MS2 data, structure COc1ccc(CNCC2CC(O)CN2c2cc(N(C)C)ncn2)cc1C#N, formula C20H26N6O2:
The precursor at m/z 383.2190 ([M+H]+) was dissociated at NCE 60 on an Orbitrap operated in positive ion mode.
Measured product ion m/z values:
Strong (over 30%) at m/z 146.0599, 221.1400.
Medium (5 to 30%) at m/z 91.0539, 95.0601, 151.0978, 163.0978, 203.1292.
Weak (up to 5%) at m/z 177.1138.
